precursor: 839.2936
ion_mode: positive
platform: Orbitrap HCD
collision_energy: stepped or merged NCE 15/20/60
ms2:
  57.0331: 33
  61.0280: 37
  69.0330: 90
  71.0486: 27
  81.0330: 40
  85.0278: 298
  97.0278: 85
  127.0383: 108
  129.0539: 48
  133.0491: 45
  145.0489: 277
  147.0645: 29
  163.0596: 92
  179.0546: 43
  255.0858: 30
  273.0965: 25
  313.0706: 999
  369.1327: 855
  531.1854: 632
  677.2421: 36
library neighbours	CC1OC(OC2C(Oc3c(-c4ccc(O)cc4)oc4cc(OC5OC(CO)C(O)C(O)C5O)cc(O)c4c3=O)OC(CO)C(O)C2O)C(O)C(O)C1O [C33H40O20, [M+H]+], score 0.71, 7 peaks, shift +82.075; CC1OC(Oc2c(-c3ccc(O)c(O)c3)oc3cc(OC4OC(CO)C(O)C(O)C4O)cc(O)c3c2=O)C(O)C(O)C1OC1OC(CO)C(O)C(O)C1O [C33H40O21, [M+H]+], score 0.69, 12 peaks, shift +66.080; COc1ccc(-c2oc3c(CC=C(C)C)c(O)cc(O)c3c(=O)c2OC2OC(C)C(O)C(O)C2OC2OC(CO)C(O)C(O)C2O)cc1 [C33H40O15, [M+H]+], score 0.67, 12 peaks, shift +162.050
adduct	[M+H]+
formula	C39H50O20
fragments	531.1854 C27H31O11+, 369.1327 C21H21O6+, 145.0489 C6H9O4+, 127.0383 C6H7O3+, 85.0278 C4H5O2+
class	Phenylpropanoids and polyketides / Flavonoids
np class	Shikimates and Phenylpropanoids > Flavonoids > Flavonols
smiles	COc1ccc(-c2oc3c(CC=C(C)C)c(OC4OC(CO)C(O)C(O)C4O)cc(O)c3c(=O)c2OC2OC(C)C(O)C(OC3OC(CO)C(O)C(O)C3O)C2O)cc1
name	Epimedin A1
